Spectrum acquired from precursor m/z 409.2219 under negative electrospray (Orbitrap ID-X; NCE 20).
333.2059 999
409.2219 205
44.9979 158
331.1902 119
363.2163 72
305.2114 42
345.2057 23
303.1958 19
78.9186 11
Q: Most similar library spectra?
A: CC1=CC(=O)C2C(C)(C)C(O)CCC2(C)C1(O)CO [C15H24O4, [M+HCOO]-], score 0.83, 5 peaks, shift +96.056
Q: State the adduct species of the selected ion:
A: [M+HCOO]-
Q: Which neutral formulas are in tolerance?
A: C22H33FOS (+0.2 ppm), C14H29FN6O4 (+0.7 ppm), C19H31F3O3 (+3.2 ppm), C21H32O5 (-3.5 ppm), C15H30F2N6S (+4.5 ppm); 12 CHNOPSFCl formulas within 5 ppm
Q: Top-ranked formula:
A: C21H32O5
Q: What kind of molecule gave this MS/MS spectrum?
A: Steroids and steroid derivatives / Hydroxysteroids
Q: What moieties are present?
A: ketone, alcohol, steroid-type tetracycle
Q: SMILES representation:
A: CC12CCC(O)CC1CCC1C2C(=O)CC2(C)C1CCC2(O)C(=O)CO
Q: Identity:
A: Tetrahydrocortisone
